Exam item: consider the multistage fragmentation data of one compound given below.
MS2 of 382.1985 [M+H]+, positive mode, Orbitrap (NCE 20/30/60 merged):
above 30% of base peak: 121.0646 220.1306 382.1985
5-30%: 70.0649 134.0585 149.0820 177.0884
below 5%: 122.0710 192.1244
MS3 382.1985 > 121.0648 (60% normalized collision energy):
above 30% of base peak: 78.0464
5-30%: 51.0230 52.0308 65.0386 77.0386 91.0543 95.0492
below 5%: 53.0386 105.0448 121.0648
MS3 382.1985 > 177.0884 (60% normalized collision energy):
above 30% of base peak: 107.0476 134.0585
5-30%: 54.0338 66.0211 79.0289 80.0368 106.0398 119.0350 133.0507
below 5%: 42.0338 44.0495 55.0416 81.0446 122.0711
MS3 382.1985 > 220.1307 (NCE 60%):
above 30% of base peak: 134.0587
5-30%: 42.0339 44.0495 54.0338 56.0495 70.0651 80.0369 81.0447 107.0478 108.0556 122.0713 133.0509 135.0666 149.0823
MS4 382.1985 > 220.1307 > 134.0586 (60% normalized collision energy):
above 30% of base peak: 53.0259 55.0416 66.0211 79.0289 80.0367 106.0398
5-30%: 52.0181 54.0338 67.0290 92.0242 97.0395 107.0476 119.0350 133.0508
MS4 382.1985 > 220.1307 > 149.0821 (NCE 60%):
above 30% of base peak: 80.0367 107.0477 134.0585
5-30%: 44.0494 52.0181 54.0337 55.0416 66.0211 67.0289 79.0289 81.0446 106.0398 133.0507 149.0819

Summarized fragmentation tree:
C19H24N7O2+ -(C11H15N7O)-> C8H9O+
C19H24N7O2+ -(C12H15NO2)-> C7H9N6+
C19H24N7O2+ -(C10H10O2)-> C9H14N7+
{"formula": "C19H23N7O2", "smiles": "COc1ccc(CCC(=O)N2CCN(c3ncnc4c3nnn4C)CC2)cc1"}
